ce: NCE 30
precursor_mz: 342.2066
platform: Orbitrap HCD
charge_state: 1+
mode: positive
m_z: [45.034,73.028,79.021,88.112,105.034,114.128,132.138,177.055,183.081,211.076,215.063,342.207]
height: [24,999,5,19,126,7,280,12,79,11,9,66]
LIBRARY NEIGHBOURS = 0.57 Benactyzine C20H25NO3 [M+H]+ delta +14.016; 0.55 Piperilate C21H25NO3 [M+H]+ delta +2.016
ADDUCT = [M]+
FORMULA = C21H28NO3+
CLASS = Benzenoids > Benzene and substituted derivatives > Diphenylmethanes
GROUPS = ester; alcohol; quaternary ammonium; benzene ring
NAME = Methylbenactyzium
SMILES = CC[N+](C)(CC)CCOC(=O)C(O)(c1ccccc1)c1ccccc1
